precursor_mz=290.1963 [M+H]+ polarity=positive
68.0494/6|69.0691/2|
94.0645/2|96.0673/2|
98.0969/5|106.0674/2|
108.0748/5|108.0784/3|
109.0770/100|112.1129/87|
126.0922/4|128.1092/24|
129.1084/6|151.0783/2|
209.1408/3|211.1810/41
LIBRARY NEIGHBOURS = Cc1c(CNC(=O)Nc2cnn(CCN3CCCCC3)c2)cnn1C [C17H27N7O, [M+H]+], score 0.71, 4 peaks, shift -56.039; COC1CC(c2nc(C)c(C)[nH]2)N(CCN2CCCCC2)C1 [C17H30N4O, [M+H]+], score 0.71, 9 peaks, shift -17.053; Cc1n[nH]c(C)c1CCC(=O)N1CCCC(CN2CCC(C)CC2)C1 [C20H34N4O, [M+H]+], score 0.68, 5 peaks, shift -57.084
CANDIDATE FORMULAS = C15H23N5O (-4.3 ppm), C15H28FNOS (+5.0 ppm), C18H27NS (+9.0 ppm), C10H23N7O3 (+9.6 ppm), C13H28N3O2P (-10.0 ppm); 9 CHNOPSFCl formulas within 10 ppm
FORMULA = C15H23N5O
PRECURSOR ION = C15H24N5O+
FRAGMENTS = 109.0770 C6H9N2+, 98.0969 C6H12N+, 68.0494 C4H6N+
RDBE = 7
SMILES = Cc1nn(C)cc1CNC1CCCOC1c1cnn(C)c1
INSTRUMENT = Bruker timsTOF Pro 2
COLLISION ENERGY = 20/40/60 eV combined
CCS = 171.9
